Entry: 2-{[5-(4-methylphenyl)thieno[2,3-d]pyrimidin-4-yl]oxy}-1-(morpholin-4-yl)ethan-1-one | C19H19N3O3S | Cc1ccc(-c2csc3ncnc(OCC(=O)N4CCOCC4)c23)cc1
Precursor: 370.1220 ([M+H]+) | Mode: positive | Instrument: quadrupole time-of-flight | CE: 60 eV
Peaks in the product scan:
Peak m/z   abundance  assignment
================================
100.0761   0.152      C5H10NO+
127.0553   0.066
129.0709   0.174
154.0658   0.303
161.0432   0.078
167.0744   0.069
171.0274   0.270
173.0389   0.152
181.0771   0.103
198.0383   0.363
200.0539   0.444
210.0380   0.071      C13H8NS+
212.0470   0.080
224.0409   0.234
225.0489   1.000      C13H9N2S+
227.0648   0.159      C13H11N2S+
CCS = 269.9
